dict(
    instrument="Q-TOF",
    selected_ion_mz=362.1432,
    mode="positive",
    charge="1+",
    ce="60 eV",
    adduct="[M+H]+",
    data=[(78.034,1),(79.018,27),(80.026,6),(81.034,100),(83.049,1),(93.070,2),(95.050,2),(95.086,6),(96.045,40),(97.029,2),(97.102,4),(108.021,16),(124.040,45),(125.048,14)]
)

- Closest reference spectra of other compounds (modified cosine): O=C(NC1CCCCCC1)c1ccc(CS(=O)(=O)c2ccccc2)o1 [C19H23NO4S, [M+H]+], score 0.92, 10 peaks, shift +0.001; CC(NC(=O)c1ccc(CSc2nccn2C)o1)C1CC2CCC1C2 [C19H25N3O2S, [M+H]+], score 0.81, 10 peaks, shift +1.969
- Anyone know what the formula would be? C19H23NO4S
- Contained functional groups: amide; sulfone; benzene ring; furan
- Molecular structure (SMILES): C1CCC(C)C(NC(=O)c2ccc(CS(=O)(=O)c3ccccc3)o2)C1
- Which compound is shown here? 5-[(benzenesulfonyl)methyl]-N-(2-methylcyclohexyl)furan-2-carboxamide
